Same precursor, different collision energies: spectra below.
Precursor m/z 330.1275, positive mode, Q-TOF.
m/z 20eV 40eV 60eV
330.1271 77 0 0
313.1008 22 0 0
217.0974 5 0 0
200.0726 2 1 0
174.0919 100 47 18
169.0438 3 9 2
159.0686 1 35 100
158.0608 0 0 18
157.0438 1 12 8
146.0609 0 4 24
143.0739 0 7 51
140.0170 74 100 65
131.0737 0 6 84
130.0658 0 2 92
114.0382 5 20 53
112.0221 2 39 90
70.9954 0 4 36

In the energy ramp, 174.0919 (C11H12NO+) starts as the base peak and 159.0686 (C10H9NO+) ends as it.
Which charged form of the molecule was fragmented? [M+H]+. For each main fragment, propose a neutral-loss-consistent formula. 313.1008 C17H17N2O2S+, 174.0919 C11H12NO+, 159.0686 C10H9NO+, 158.0608 C10H8NO+, 157.0438 C6H9N2OS+, 146.0609 C9H8NO+, 143.0739 C10H9N+, 140.0170 C6H6NOS+. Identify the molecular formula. C17H19N3O2S. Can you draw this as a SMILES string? COc1ccc2[nH]cc(CCNC(=O)c3sc(C)nc3C)c2c1.
